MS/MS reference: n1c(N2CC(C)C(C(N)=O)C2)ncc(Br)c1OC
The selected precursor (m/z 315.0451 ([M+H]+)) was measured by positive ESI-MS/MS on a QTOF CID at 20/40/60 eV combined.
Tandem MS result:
• 80.038|0.044 "C4H4N2+"
• 117.929|0.021
• 151.087|0.098
• 186.950|0.263 "C5H4BrN2O+"
• 215.978|0.087 "C6H7BrN3O+"
• 227.978|0.058 "C7H7BrN3O+"
• 239.977|0.094 "C8H7BrN3O+"
• 253.993|0.049 "C9H9BrN3O+"
• 255.001|0.072
• 268.008|0.022 "C10H11BrN3O+"
• 270.024|0.288 "C10H13BrN3O+"
• 280.009|0.146 "C11H11BrN3O+"
• 282.996|0.025 "C10H10BrN3O2+"
• 298.019|1.000 "C11H13BrN3O2+"
• 315.045|0.820 "C11H16BrN4O2+"
CCS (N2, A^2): 161.6
